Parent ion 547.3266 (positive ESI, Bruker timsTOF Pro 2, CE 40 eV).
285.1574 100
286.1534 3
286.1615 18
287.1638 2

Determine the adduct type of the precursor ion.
[2M+Na]+
Formula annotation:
C15H22N2O2
Which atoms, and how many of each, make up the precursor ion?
C30H44N4NaO4+
Interpreted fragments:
285.1574 C15H22N2NaO2+
What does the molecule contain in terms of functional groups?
urea; benzene ring
Structure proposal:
Cc1ccc(CNC(=O)NC(C)C2CCCO2)cc1
State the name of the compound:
1-[(4-methylphenyl)methyl]-3-[1-(oxolan-2-yl)ethyl]urea
